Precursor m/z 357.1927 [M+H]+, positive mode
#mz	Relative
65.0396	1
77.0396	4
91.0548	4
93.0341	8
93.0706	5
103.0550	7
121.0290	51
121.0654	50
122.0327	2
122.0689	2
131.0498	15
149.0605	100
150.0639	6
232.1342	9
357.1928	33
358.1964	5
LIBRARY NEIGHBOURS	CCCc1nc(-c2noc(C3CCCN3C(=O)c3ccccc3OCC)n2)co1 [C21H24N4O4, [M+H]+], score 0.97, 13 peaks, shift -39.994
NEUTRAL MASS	356.1848
FORMULA	C19H24N4O3
FRAGMENTS	232.1342 C14H18NO2+, 149.0605 C9H9O2+, 131.0498 C9H7O+, 121.0654 C8H9O+, 121.0290 C7H5O2+
NAME	1-[1-(2-ethoxybenzoyl)piperidin-3-yl]-N-methyl-1H-pyrazole-3-carboxamide
SMILES	CCOc1ccccc1C(=O)N1CCCC(n2ccc(C(=O)NC)n2)C1
INSTRUMENT	Bruker timsTOF Pro 2
COLLISION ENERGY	stepped 20/40/60 eV
CCS	182.8
